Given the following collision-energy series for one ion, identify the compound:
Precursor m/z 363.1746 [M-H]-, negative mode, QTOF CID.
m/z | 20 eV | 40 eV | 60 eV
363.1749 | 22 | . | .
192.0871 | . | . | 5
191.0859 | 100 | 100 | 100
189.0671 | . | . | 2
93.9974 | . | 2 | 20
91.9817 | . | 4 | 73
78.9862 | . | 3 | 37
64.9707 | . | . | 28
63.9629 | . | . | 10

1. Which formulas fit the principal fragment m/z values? 191.0859 C7H15N2O2S-, 93.9974 CH4NO2S-, 91.9817 CH2NO2S-, 78.9862 CH3O2S-, 64.9707 HO2S-
2. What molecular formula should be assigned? C19H28N2O3S
3. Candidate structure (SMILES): CS(=O)(=O)NCC1CCCCN1C(=O)Cc1ccc2c(c1)CCCC2
4. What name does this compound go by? N-({1-[2-(5,6,7,8-tetrahydronaphthalen-2-yl)acetyl]piperidin-2-yl}methyl)methanesulfonamide
